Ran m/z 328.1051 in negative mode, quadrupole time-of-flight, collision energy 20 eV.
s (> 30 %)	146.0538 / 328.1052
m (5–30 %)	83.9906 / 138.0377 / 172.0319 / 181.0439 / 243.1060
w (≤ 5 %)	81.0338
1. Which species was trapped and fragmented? [M-H]-
2. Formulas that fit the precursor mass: C13H17F2N5OS (+0.6 ppm), C10H15F4N5O3 (+3.9 ppm), C12H22ClF2N3OS (-5.0 ppm), C10H21F2N5OS2 (-9.7 ppm); 53 CHNOPSFCl formulas within 10 ppm
3. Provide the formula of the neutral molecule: C13H17F2N5OS
4. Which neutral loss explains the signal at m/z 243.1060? C3H3NS
5. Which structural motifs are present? urea; pyrazole; thiazole
6. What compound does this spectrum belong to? 3-[1-(2,2-difluoroethyl)-1H-pyrazol-4-yl]-1-[2-(1,3-thiazol-2-yl)butan-2-yl]urea
7. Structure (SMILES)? CCC(C)(NC(=O)Nc1cnn(CC(F)F)c1)c1nccs1
